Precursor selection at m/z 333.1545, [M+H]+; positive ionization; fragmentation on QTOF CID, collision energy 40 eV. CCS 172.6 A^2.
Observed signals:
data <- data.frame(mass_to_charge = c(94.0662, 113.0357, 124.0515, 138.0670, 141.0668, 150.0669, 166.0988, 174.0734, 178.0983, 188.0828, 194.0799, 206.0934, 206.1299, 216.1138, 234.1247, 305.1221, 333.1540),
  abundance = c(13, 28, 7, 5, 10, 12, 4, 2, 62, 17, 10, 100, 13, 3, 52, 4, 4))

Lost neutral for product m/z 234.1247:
C2H4F3N
Predicted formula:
C14H19F3N4O2
Degree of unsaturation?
6
Compound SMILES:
CCOc1ccc(N2CCCC(C(=O)NCC(F)(F)F)C2)nn1
